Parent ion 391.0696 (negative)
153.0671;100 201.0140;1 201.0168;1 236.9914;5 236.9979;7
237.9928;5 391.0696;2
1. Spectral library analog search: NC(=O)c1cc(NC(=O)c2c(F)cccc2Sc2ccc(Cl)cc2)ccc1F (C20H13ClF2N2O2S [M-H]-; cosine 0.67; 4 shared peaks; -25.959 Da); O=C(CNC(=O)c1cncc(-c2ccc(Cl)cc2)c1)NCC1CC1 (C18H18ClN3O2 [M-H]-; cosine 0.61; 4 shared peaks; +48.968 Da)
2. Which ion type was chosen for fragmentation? [M-H]-
3. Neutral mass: 392.0762
4. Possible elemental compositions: C19H18ClFN2O2S (+1.8 ppm), C15H8F4N8O (+3.0 ppm), C10H15F3N4O9 (-5.7 ppm), C14H27Cl2O4PS (+6.1 ppm); 206 CHNOPSFCl formulas within 10 ppm
5. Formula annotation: C19H18ClFN2O2S
6. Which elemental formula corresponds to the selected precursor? C19H17ClFN2O2S-
7. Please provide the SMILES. CC1CCNC(=O)C1NC(=O)c1c(F)cccc1Sc1ccc(Cl)cc1
8. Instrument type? Bruker timsTOF Pro 2
9. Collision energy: 20 eV
10. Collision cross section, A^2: 190.0
